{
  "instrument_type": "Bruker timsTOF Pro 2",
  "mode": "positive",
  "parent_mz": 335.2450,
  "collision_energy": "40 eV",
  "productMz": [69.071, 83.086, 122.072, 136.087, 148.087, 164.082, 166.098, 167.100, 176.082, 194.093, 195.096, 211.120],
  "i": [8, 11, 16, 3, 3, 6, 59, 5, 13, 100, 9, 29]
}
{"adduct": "[M+H]+", "neutral_mass": "334.2369", "precursor_ion": "C18H31N4O2+", "fragments": "211.120 C9H15N4O2+, 194.093 C9H12N3O2+, 176.082 C9H10N3O+, 166.098 C8H12N3O+, 122.072 C6H8N3+", "formula": "C18H30N4O2", "rdbe": "6", "groups": "amide", "smiles": "CCCC1CCCCC1NC(=O)Cc1nnc(C2CCOCC2)[nH]1"}
